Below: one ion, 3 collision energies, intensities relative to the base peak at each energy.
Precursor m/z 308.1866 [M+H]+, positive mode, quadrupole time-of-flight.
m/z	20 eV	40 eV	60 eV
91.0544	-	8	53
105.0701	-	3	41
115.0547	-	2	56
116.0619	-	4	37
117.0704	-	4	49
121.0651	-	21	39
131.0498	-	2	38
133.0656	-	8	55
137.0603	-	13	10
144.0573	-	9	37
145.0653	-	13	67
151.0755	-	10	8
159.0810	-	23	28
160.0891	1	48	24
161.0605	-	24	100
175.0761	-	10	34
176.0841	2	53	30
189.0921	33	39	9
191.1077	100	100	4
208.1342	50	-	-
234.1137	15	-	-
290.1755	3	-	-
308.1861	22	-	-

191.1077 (C12H15O2+) dominates at low energy and 161.0605 (C10H9O2+) at high energy.
Q: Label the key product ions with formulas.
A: 234.1137 C13H16NO3+, 208.1342 C12H18NO2+, 191.1077 C12H15O2+, 189.0921 C12H13O2+, 176.0841 C11H12O2+, 175.0761 C11H11O2+, 161.0605 C10H9O2+, 160.0891 C11H12O+
Q: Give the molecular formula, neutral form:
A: C17H25NO4
Q: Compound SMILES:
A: COc1cc(CC2CN(C(=O)C(O)C(C)C)C2)cc(OC)c1
